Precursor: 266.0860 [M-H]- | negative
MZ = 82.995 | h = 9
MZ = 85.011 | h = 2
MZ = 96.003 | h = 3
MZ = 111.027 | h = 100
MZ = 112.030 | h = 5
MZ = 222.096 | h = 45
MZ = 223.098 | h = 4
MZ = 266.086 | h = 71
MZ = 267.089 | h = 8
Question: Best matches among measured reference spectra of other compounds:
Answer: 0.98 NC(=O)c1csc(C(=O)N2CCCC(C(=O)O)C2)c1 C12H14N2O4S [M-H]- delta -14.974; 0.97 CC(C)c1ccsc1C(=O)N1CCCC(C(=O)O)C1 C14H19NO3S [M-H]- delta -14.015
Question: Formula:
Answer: C13H17NO3S
Question: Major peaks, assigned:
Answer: 222.096 C12H16NOS-; 111.027 C6H7S-; 96.003 C5H4S-; 82.995 C4H3S-
Question: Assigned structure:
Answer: CCc1ccsc1C(=O)N1CCC(C)(C(=O)O)C1
Question: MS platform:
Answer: Bruker timsTOF Pro 2
Question: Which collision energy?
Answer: stepped 20/40/60 eV
Question: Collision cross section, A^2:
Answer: 229.9
